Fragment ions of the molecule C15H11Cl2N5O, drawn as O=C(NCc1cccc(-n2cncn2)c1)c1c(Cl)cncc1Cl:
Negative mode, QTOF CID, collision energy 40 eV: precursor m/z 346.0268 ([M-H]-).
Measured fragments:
m/z 144.056[93],145.956[999],172.052[80]
CCS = 176.0
